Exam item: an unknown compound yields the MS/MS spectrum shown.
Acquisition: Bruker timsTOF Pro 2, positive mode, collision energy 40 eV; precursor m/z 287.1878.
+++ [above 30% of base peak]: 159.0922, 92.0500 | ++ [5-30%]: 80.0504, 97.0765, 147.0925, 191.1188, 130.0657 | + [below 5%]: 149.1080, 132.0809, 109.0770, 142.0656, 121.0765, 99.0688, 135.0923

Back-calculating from [M+H]+, 287.1878 - 1.0073 yields a neutral mass of 286.1805 Da.
Entry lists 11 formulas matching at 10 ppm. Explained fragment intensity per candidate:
C14H27N2O2P -1.7 ppm, 35%
C16H22N4O +4.1 ppm, 92%
C9H19FN10 +9.5 ppm, 83%
Assigned: C16H22N4O; ppm error +4.1; rings + double bonds 8.
Product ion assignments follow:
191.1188 C11H15N2O+, loss of C5H8N2
159.0922 C10H11N2+, loss of C6H12N2O
149.1080 C9H13N2+, loss of C7H10N2O
147.0925 C9H11N2+, loss of C7H12N2O
132.0809 C9H10N+, loss of C7H13N3O
130.0657 C9H8N+, loss of C7H15N3O
97.0765 C5H9N2+, loss of C11H14N2O
92.0500 C6H6N+, loss of C10H17N3O
80.0504 C5H6N+, loss of C11H17N3O
In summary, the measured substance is COC1CC(c2nc(C)c(C)[nH]2)N(Cc2ccccn2)C1, of composition C16H22N4O.
